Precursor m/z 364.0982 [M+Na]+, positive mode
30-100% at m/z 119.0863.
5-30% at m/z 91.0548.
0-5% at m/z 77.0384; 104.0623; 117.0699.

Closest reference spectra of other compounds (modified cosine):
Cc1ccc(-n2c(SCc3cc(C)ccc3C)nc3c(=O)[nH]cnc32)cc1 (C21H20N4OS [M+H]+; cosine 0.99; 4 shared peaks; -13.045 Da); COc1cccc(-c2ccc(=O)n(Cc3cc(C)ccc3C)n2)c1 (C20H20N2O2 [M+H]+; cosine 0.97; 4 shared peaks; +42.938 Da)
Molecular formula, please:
C19H19NO3S
Translate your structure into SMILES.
Cc1ccc(C)c(CS(=O)(=O)Cc2cc(-c3ccccc3)on2)c1
So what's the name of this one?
3-{[(2,5-dimethylphenyl)methanesulfonyl]methyl}-5-phenyl-1,2-oxazole
Instrument:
Bruker timsTOF Pro 2
Collision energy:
40 eV
Collision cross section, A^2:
187.7
